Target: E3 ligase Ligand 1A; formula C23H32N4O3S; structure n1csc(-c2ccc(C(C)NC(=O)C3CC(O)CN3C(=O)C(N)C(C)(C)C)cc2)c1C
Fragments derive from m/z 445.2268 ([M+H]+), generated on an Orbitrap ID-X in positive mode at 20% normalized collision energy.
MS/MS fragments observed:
86.0964 9
131.0816 14
199.1443 6
202.0687 100
219.0956 4
227.1395 18
244.1658 6
332.1430 75
445.2277 4
